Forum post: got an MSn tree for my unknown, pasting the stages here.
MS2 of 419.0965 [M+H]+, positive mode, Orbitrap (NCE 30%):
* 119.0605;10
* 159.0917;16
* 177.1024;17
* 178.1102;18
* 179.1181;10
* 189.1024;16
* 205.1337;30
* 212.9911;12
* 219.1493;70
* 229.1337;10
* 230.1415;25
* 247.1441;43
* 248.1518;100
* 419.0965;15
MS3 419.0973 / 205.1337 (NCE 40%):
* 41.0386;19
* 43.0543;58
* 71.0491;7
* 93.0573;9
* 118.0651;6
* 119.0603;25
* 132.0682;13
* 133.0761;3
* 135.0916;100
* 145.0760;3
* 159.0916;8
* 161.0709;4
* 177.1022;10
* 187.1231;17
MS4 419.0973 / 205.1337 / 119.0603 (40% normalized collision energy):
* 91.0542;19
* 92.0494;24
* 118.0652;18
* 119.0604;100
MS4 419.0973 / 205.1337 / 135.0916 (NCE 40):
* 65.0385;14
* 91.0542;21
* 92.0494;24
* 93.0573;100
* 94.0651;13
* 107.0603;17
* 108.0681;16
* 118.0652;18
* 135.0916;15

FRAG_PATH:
C20H24BrN2O3+, minus C8H7BrO2 gives C12H17N2O+, minus C5H10O gives C7H7N2+
C20H24BrN2O3+, minus C8H7BrO2 gives C12H17N2O+, minus C4H6O gives C8H11N2+
Identify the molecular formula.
C20H23BrN2O3
Resolved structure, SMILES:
CC(C)(Oc1ccc(Br)cc1)C(=O)Nc1ccccc1N1CCOCC1
Identify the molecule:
2-(4-bromophenoxy)-2-methyl-N-(2-morpholin-4-ylphenyl)propanamide
